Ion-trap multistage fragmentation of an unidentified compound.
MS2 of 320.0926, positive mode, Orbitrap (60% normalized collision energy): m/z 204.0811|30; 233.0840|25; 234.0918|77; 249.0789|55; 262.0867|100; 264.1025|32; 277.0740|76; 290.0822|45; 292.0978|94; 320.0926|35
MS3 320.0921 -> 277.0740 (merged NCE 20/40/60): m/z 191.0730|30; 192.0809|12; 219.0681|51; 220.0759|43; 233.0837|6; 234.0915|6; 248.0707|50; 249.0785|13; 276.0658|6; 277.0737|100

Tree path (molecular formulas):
C19H14NO4+ -(C2H3O)-> C17H11NO3+
- Which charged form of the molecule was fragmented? [M]+
- Which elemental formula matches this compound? C19H14NO4+
- Likely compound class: Protoberberine alkaloids and derivatives
- Annotated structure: c1c2c(cc3c1OCO3)-c1cc3ccc4c(c3c[n+]1CC2)OCO4
- Exam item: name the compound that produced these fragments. Coptisine
- List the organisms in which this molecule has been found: Fumaria capreolata, Coptis japonica and others
